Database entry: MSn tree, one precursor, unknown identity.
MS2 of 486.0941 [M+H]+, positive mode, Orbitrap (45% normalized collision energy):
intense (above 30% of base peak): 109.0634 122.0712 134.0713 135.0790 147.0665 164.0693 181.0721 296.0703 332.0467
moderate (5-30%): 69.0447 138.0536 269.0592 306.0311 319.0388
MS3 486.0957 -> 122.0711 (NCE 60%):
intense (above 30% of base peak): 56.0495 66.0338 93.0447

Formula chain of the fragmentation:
C20H18Cl2N9O2+ -(C14H10Cl2N6O2)-> C6H8N3+
Formula: C20H17Cl2N9O2
Smiles: Nc1nc(NCCNc2ncc(-n3ccnc3)c(-c3ccc(Cl)cc3Cl)n2)ccc1[N+](=O)[O-]
